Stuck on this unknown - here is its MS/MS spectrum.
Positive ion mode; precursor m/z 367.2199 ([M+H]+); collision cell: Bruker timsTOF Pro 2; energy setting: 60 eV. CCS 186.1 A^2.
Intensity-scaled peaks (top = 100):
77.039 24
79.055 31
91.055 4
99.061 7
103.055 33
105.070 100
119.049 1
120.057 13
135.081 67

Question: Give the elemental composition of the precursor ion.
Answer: C20H29F2N2O2+
Question: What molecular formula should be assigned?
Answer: C20H28F2N2O2
Question: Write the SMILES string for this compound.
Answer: COc1ccccc1C(C)N1CCN(C(=O)C2(C(F)F)CCCC2)CC1
